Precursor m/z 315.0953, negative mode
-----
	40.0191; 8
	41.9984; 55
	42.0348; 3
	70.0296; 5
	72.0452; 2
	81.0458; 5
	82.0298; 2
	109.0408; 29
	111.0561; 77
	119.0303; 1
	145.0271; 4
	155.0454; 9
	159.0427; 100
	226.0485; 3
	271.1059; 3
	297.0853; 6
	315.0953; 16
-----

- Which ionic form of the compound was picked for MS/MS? [M-H]-
- Best-fit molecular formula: C14H15F3N2O3
- Top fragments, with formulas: 159.0427 C8H6F3-; 155.0454 C6H7N2O3-; 111.0561 C5H7N2O-; 109.0408 C5H5N2O-; 41.9984 CNO-
- Which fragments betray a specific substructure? 41.9984 = cyanate
- Molecular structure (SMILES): O=C(O)CC1C(=O)NCCN1Cc1cccc(C(F)(F)F)c1
- MS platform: Orbitrap ID-X, MSn scans merged into one pseudo-MS2
- Which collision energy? NCE 20/30/40/60 merged
